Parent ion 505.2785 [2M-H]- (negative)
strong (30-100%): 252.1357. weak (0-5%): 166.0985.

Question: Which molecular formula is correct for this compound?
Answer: C12H19N3O3
Question: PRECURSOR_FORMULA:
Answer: C24H37N6O6-
Question: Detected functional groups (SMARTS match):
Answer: carboxylic acid, amide, pyrazole
Question: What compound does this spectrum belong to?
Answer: 3-[(3-tert-butyl-1H-pyrazol-5-yl)formamido]-2-methylpropanoic acid
Question: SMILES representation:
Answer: C(C)(CNC(=O)c1cc(C(C)(C)C)n[nH]1)C(=O)O
Question: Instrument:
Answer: Bruker timsTOF Pro 2
Question: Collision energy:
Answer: 20 eV
Question: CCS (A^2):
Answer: 221.4
